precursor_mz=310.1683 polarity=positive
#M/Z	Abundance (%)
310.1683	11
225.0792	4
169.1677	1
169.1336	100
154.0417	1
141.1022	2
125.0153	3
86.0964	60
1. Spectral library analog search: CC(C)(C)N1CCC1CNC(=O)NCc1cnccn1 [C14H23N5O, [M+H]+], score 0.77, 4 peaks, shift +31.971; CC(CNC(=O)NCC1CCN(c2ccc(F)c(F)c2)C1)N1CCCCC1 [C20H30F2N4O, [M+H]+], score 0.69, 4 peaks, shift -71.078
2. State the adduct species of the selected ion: [M+H]+
3. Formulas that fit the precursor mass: C16H24ClN3O (+0.8 ppm), C13H25ClFN3O2 (-2.9 ppm), C14H20FN5O2 (+3.0 ppm), C14H29ClNO2P (-4.6 ppm); 10 CHNOPSFCl formulas within 5 ppm
4. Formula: C16H24ClN3O
5. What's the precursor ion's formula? C16H25ClN3O+
6. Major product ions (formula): 225.0792 C11H14ClN2O+; 169.1336 C9H17N2O+; 86.0964 C5H12N+
7. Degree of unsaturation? 6
8. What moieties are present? amide; primary amine; secondary amine; benzene ring; piperidine; aryl chloride
9. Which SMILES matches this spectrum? NC(CCNCc1ccc(Cl)cc1)C(=O)N1CCCCC1
10. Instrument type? Orbitrap ID-X
11. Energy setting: NCE 20%
